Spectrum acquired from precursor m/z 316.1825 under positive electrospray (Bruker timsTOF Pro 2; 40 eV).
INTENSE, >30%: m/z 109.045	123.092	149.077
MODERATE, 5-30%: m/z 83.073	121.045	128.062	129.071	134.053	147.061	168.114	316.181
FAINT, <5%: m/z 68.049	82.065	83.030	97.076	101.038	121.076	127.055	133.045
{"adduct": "[M+H]+", "formula": "C18H22FN3O", "groups": "amide; benzene ring; pyrazole; aryl fluoride", "smiles": "Cc1n[nH]c(C)c1C(C)C(=O)NC(c1ccc(F)cc1)C1CC1"}
